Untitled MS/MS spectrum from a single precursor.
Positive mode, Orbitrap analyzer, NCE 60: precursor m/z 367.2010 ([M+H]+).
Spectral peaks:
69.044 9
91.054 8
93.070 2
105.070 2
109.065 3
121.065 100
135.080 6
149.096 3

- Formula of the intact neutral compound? C22H26N2O3
- What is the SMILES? COc1ccc(CCCOC(Cn2ccnc2)c2ccc(OC)cc2)cc1
